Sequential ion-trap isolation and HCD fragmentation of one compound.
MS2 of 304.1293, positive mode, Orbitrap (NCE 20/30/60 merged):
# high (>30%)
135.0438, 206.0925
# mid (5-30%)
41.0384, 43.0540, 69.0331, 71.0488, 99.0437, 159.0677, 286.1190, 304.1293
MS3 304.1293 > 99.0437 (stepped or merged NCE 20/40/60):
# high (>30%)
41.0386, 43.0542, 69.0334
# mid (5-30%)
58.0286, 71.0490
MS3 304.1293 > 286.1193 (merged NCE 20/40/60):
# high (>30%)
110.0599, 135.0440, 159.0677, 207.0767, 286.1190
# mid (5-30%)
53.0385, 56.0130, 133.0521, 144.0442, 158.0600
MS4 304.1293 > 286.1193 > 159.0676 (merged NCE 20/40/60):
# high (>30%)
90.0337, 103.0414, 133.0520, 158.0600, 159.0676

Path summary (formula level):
C15H18N3O4+ -(C10H11N3O2)-> C5H7O2+
C15H18N3O4+ -(H2O)-> C15H16N3O3+
Adduct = [M+H]+
Formula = C15H17N3O4
Smiles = o1nc(CNC(=O)C2CCOC2)nc1-c1ccc(OC)cc1
Name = N-{[5-(4-METHOXYPHENYL)-1,2,4-OXADIAZOL-3-YL]METHYL}OXOLANE-3-CARBOXAMIDE
